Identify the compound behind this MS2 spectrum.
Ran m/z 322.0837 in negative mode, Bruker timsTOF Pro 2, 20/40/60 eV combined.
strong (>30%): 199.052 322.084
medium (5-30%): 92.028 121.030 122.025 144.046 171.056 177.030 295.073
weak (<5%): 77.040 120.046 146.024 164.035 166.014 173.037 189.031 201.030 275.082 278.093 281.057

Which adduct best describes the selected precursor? [M-H]-. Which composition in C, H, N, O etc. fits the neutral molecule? C17H13N3O4. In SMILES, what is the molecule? O=C(NCc1coc(-c2ccccc2)n1)c1cccc([N+](=O)[O-])c1.
